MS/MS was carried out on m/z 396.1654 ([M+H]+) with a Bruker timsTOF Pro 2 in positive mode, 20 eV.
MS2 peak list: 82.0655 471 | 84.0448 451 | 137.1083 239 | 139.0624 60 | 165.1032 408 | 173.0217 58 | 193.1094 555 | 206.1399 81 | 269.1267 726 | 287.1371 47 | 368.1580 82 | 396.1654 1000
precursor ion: C18H21F3N5O2+
formula: C18H20F3N5O2
smiles: CN(C(=O)c1ccc(C(F)(F)F)cc1)C1CCN(C(=O)c2cn(C)nn2)CC1
